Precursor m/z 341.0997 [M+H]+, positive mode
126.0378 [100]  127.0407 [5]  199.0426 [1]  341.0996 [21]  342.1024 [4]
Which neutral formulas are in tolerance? C15H20N2O3S2 (+2.6 ppm), C14H16N2O8 (+5.2 ppm), C13H11F3N6O2 (+8.4 ppm); 92 CHNOPSFCl formulas within 10 ppm. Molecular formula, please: C15H20N2O3S2. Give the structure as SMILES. c1(CNS(=O)(=O)c2cc(C)c(OC)c(C)c2)nc(C)c(C)s1. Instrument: Bruker timsTOF Pro 2. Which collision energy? 20 eV. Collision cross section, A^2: 183.8.
